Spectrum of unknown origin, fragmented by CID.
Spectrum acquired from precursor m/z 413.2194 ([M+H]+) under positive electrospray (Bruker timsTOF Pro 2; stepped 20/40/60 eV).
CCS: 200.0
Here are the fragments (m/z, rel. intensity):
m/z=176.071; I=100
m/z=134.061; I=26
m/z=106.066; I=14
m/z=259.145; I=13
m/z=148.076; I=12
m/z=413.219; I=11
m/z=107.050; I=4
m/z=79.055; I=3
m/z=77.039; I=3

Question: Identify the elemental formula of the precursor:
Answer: C22H29N4O4+
Question: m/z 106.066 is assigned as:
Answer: C7H8N+
Question: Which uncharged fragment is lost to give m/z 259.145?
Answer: C7H10N2O2
Question: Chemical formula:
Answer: C22H28N4O4
Question: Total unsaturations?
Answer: 11
Question: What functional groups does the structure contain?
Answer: amide, benzene ring, piperidine
Question: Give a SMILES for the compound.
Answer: CC(=O)Nc1cccc(C(=O)N2CCCCC2c2nnc(C3CCOCC3)o2)c1C
